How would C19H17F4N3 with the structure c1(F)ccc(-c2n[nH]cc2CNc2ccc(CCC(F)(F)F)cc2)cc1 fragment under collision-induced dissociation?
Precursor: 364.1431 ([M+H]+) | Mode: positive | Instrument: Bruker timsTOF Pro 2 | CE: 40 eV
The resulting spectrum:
"175.067","100"
"202.084","63"
"148.056","34"
"163.067","28"
"158.041","14"
"364.145","8"
"190.085","5"
"121.045","5"
Collision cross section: 185.1
